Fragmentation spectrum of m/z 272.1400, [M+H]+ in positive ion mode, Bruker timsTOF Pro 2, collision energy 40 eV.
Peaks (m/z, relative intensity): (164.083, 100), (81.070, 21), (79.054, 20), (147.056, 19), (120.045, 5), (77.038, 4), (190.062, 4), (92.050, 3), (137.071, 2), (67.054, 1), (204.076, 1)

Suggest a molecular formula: C15H17N3O2. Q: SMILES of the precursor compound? Cc1oc2ncnc(NC(=O)C3CC3C3CC3)c2c1C. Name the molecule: N-{5,6-dimethylfuro[2,3-d]pyrimidin-4-yl}-[1,1'-bi(cyclopropane)]-2-carboxamide.
